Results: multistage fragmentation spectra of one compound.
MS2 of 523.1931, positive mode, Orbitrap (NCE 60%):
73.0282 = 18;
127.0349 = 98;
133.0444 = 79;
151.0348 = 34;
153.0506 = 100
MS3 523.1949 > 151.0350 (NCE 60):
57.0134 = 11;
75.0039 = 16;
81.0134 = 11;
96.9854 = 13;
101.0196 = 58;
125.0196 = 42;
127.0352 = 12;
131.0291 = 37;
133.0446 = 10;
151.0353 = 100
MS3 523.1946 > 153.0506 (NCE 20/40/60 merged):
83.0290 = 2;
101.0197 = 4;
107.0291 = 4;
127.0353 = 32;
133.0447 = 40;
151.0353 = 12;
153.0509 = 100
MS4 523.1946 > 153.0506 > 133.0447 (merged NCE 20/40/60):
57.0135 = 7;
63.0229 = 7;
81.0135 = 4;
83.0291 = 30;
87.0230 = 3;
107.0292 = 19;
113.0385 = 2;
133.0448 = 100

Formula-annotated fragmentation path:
C23H29F2N6O4S+ -(C14H24N6O4S)-> C9H5F2+
C23H29F2N6O4S+ -(C14H22N6O4S)-> C9H7F2+ -(FH)-> C9H6F+
Adduct: [M+H]+
Formula: C23H28F2N6O4S
Smiles: CCCSc1nc(NC2CC2c2ccc(F)c(F)c2)c2nnn(C3CC(OCCO)C(O)C3O)c2n1
Name: Ticagrelor
